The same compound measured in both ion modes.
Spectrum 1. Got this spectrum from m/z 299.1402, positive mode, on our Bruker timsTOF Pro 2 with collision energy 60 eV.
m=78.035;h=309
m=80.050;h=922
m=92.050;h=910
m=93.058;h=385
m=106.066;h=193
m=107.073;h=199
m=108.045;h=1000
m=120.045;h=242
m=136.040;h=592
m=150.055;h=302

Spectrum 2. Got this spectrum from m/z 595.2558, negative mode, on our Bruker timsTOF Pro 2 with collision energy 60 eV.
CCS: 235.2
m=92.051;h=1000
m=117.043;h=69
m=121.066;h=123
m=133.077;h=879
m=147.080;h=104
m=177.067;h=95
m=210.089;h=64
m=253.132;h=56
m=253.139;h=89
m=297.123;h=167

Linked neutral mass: 298.1329 from 299.1402 as [M+H]+; 298.1315 from 595.2558 as [2M-H]-
formula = C17H18N2O3
fragments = from the [M+H]+ precursor, 136.040 C7H6NO2+, 108.045 C6H6NO+, 93.058 C6H7N+, 92.050 C6H6N+, 80.050 C5H6N+
smiles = Cc1ccc2c(c1)CN(Cc1ncccc1C(=O)O)CCO2
